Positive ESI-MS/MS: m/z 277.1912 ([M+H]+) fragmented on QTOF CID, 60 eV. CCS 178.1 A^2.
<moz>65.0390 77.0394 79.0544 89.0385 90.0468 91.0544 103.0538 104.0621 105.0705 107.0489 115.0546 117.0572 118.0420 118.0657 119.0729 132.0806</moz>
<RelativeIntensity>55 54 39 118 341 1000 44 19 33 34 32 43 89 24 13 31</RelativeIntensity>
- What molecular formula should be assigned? C16H24N2O2
- Which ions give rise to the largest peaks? 118.0420 C8H6O+; 91.0544 C7H7+; 90.0468 C7H6+; 89.0385 C7H5+; 65.0390 C5H5+
- Moieties: amide, tertiary amine, benzene ring
- Structure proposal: C1C(C)COCCN1C(=O)c1ccc(CN(C)C)cc1
